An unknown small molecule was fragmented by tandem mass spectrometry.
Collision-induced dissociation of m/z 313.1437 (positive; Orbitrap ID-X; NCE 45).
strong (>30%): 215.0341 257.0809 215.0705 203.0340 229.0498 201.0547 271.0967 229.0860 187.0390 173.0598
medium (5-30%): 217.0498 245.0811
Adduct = [M+H]+
Precursor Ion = C19H21O4+
Formula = C19H20O4
Rdbe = 10
Class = Phenylpropanoids and polyketides > Coumarins and derivatives > Pyranocoumarins
Groups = phenol, benzene ring
Smiles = C=CC(C)(C)c1c2c(c(O)c3ccc(=O)oc13)C=CC(C)(C)O2
Name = nor-Dentatin
